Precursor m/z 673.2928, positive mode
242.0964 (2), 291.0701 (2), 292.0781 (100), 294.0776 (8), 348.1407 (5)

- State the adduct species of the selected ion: [2M+Na]+
- Candidate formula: C17H24FNO2S
- Which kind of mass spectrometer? Bruker timsTOF Pro 2
- Which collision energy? 60 eV
- Collision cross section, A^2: 257.1
